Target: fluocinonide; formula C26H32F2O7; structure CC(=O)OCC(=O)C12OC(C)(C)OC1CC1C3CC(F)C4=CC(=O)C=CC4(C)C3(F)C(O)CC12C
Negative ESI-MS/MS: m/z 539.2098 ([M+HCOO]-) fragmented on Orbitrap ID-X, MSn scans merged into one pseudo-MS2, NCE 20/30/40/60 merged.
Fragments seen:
```
375.1398   100,
44.9976   95 [CHO2-],
187.0393   37,
355.1337   36,
130.0420   21 [C9H6O-],
263.1066   19,
340.1101   17,
131.0498   15 [C9H7O-],
306.0684   12,
143.0497   10 [C10H7O-],
359.1087   10,
159.0445   7 [C10H7O2-],
473.1970   7 [C26H30FO7-],
247.0754   7,
230.0727   7,
319.0962   7,
133.0655   6 [C9H9O-],
158.0367   6 [C10H6O2-],
539.2089   6,
59.0132   5 [C2H3O2-]
```
